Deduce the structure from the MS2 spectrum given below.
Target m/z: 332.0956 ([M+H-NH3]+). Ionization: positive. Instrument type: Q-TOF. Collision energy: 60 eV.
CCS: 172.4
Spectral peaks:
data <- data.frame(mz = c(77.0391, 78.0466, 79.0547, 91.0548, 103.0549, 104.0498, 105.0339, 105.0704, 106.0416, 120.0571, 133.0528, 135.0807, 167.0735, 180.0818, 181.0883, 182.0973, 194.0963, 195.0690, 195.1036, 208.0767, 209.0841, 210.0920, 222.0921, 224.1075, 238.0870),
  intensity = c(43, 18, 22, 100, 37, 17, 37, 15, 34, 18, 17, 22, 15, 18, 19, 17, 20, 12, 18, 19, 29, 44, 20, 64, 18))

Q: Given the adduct [M+H-NH3]+, what is the neutral mass? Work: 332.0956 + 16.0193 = 348.1149 Da.
Taking C17H20N2O4S from the 92 candidates at 10 ppm (+1.4 ppm error, RDBE 9).
Product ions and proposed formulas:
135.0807 C9H11O+, loss of C8H7NO3S
105.0339 C7H5O+, loss of C10H13NO3S; benzoyl
103.0549 C8H7+, loss of C9H11NO4S
91.0548 C7H7+, loss of C10H11NO4S
77.0391 C6H5+, loss of C11H13NO4S; phenyl
Fragmentation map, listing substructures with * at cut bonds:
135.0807 *c1cc(C)cc(C)c1OC
103.0549 *c1cc(C)cc(C)c1*
91.0548 *c1cccc(C)c1*
So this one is 2-(2-methoxy-3,5-dimethylbenzenesulfonamido)-6-methylbenzamide, C17H20N2O4S, with SMILES COc1c(C)cc(C)cc1S(=O)(=O)Nc1cccc(C)c1C(N)=O.
